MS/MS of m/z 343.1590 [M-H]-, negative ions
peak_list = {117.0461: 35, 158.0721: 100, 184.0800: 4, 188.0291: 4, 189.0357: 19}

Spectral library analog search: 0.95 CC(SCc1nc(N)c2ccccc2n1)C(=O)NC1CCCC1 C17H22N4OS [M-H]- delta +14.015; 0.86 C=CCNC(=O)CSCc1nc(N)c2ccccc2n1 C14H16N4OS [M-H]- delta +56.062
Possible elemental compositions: C18H24N4OS (-2.3 ppm), C10H23ClF2N8O (+3.3 ppm), C13H22ClFN8 (+6.6 ppm); 53 CHNOPSFCl formulas within 10 ppm
Anyone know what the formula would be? C18H24N4OS
Top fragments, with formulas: 188.0291 C9H6N3S-, 184.0800 C9H14NOS-, 158.0721 C9H8N3-
RDBE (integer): 9
Candidate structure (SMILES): C1(NC(=O)C(C)SCc2nc(N)c3ccccc3n2)CCCCC1
Which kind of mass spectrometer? Bruker timsTOF Pro 2
CE: 40 eV
Collision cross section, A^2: 196.0
